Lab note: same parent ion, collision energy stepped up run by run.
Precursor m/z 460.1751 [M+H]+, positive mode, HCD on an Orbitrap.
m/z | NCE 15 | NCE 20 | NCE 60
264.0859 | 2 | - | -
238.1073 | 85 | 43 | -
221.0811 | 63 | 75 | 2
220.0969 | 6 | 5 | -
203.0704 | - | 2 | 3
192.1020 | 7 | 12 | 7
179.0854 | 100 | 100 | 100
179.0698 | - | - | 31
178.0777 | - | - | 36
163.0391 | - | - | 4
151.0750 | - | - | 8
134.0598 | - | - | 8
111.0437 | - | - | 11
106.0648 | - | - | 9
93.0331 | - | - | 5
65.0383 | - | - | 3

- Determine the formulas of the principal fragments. 238.1073 C12H16NO4+, 221.0811 C12H13O4+, 192.1020 C11H14NO2+, 179.0854 C14H11+, 179.0698 C10H11O3+, 178.0777 C14H10+
- Which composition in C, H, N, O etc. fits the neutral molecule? C27H25NO6
- Annotated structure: c1ccc2c(c1)-c1ccccc1C2COC(=O)NC(Cc1ccc2c(c1)OC(C)(C)O2)C(=O)O
- Molecule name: Fmoc-DOPA(acetonide)-OH
